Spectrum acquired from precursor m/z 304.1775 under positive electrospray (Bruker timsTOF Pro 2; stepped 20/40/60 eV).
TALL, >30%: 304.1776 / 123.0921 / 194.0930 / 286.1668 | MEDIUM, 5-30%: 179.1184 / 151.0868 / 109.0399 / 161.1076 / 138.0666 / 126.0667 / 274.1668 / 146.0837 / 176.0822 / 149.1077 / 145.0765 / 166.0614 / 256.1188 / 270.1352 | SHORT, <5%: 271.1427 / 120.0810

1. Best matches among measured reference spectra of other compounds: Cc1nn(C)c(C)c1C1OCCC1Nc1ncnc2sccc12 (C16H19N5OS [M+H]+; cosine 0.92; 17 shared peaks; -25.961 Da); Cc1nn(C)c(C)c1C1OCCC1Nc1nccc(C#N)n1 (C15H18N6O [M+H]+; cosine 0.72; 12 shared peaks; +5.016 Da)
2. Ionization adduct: [M+H]+
3. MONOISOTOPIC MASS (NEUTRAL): 303.1695
4. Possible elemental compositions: C15H21N5O2 (+2.3 ppm), C12H25ClF3N3 (+4.3 ppm), C9H23F2N5O4 (-5.2 ppm), C14H25NO6 (+6.7 ppm), C12H25N5O2S (-8.8 ppm); 14 CHNOPSFCl formulas within 10 ppm
5. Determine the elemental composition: C15H21N5O2
6. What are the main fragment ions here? 286.1668 C15H20N5O+, 194.0930 C9H12N3O2+, 179.1184 C10H15N2O+, 151.0868 C8H11N2O+, 123.0921 C7H11N2+
7. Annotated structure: C1(c2c(C)nn(C)c2C)OCCC1Nc1nccc(OC)n1
8. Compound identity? 4-methoxy-N-[(2R,3S)-2-(1,3,5-trimethyl-1H-pyrazol-4-yl)oxolan-3-yl]pyrimidin-2-amine
